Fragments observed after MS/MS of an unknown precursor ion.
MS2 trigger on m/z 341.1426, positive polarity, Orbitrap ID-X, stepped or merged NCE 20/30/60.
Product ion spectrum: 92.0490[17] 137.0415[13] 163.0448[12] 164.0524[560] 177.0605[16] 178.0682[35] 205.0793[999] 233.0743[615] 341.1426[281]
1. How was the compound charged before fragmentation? [M+H]+
2. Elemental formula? C18H20N4OS
3. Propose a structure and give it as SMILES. Cc1ccc(C)c2sc(N(C)CC(=O)NCc3cccnc3)nc12
